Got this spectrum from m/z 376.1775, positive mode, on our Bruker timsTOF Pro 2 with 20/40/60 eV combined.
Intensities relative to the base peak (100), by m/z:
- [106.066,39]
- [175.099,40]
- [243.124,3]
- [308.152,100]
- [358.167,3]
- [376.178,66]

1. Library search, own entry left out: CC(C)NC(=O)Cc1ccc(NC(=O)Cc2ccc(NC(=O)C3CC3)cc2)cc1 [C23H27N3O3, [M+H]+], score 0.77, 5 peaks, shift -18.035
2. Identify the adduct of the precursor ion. [M+H]+
3. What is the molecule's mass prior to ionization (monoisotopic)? 375.1695
4. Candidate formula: C21H21N5O2
5. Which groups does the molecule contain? amide, benzene ring
6. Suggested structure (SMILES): Cc1nc(-c2cccc(NC(=O)Cc3ccc(NC(=O)C4CC4)cc3)c2)n[nH]1
